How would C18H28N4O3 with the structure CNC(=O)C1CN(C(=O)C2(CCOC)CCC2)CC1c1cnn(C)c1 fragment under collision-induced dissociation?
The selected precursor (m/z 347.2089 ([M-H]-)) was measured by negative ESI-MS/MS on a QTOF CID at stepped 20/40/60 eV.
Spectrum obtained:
94.064 ... 91 C6H8N- | 122.060 ... 64 C7H8NO- | 133.038 ... 51 | 163.087 ... 84 C9H11N2O- | 178.097 ... 999 C9H12N3O- | 347.213 ... 114
